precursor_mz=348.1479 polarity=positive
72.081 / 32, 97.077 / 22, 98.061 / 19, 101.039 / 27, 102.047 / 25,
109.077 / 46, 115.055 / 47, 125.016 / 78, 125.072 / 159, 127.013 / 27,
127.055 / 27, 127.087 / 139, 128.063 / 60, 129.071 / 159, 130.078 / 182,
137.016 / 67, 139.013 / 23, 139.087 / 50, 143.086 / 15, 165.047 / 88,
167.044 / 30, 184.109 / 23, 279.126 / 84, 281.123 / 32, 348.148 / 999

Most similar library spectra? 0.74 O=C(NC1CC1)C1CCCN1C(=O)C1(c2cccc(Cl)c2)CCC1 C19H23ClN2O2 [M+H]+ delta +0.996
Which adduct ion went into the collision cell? [M+H]+
Which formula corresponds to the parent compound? C18H22ClN3O2
Precursor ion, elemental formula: C18H23ClN3O2+
Signature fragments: 125.016 = chlorobenzyl
Double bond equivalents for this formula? 9
Key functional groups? amide, benzene ring, pyrazole, aryl chloride
Enter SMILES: Cc1nn(C)c(C)c1OCC(=O)NCC1(c2ccccc2Cl)CC1
Instrument: Bruker timsTOF Pro 2
Which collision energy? stepped 20/40/60 eV
CCS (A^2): 180.7
